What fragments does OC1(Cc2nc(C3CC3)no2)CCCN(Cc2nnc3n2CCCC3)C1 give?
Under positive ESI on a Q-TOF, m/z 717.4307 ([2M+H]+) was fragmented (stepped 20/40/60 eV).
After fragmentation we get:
359.219		100
236.140		40
124.087		11
341.207		3
